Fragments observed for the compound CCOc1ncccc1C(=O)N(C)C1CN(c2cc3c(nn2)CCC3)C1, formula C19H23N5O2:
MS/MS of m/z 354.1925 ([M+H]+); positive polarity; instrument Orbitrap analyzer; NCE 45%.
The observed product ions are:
174.1025 100
205.1450 21
150.0547 13
354.1931 7
168.0654 6
140.0339 5
326.1620 3 C17H20N5O2+
122.0231 3
163.0864 2
